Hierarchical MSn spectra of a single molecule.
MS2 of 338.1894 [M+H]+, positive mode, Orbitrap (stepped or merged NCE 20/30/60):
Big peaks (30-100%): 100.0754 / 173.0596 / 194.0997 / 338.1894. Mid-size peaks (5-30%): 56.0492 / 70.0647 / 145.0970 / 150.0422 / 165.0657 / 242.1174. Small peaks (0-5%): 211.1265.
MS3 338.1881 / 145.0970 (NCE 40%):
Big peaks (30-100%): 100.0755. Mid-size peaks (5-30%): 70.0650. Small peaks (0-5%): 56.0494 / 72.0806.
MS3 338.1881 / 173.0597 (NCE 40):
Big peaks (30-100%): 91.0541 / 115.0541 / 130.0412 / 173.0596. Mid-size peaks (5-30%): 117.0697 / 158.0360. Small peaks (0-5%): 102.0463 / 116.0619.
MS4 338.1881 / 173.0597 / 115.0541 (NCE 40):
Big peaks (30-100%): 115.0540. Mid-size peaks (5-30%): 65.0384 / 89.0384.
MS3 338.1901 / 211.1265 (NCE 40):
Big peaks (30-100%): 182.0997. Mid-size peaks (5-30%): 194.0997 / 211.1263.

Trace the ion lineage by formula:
C17H28N3O2S+, minus C11H15NS gives C6H13N2O2+
C17H28N3O2S+, minus C6H9NO2 gives C11H19N2S+
Which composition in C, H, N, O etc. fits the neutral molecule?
C17H27N3O2S
Canonical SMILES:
O=C(CN1CCOCC1)NCCc1nc(C2CCCCC2)cs1
